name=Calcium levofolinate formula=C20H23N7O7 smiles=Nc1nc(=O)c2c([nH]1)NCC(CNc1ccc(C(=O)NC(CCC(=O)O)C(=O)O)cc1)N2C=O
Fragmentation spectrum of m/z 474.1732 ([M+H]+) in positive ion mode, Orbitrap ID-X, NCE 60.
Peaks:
120.0444  70 = C7H6NO+, 134.0601  15 = C8H8NO+, 152.0567  11 = C5H6N5O+, 165.0647  13 = C6H7N5O+
166.0724  100 = C6H8N5O+, 167.0439  14 = C5H5N5O2+, 180.0881  34 = C7H10N5O+, 208.0830  50 = C8H10N5O2+
